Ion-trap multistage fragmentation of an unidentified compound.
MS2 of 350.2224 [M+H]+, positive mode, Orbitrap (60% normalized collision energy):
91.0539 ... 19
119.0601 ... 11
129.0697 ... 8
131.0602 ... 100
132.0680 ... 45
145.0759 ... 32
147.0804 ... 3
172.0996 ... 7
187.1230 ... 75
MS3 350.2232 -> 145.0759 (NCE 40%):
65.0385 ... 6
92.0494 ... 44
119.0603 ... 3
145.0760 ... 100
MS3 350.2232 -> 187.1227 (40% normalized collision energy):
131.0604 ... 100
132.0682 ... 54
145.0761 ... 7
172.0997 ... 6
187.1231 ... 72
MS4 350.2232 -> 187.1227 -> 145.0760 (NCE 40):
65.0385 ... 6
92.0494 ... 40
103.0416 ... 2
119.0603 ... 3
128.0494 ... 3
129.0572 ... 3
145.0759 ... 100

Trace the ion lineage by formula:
C22H28N3O+ -(C13H19NO)-> C9H9N2+
C22H28N3O+ -(C10H13NO)-> C12H15N2+ -(C3H6)-> C9H9N2+
{"formula": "C22H27N3O", "smiles": "CC(C)CC(NC(=O)CCCc1ccccc1)c1nc2ccccc2[nH]1"}
